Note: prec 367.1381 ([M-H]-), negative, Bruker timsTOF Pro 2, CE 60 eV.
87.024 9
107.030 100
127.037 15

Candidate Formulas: C20H18F2N4O (+1.4 ppm), C13H21N8O3P (-5.6 ppm), C9H20F4N6O5 (+6.1 ppm), C19H20N4O4 (-8.4 ppm), C19H26Cl2N2O (+8.6 ppm); 92 CHNOPSFCl formulas within 10 ppm
Formula: C20H18F2N4O
Fragments: 127.037 C7H5F2-, 107.030 C7H4F-, 87.024 C7H3-
Smiles: Cc1cc(F)c(C(=O)Nc2ccc(-c3nnc4n3CCCC4)cc2)c(F)c1
